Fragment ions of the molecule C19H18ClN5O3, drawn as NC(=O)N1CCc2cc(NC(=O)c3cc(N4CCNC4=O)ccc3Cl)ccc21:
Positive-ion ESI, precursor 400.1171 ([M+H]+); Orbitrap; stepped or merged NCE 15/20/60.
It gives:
106.0648:90[C7H8N+] 117.0570:369[C8H7N+] 118.0648:59[C8H8N+] 133.0758:199[C8H9N2+] 134.0597:63[C8H8NO+] 134.0836:160[C8H10N2+] 152.0259:79[C8H7ClN+] 189.0657:94[C10H9N2O2+] 195.0317:505[C9H8ClN2O+] 213.0424:358 223.0269:987[C10H8ClN2O2+] 357.1109:999[C18H18ClN4O2+]
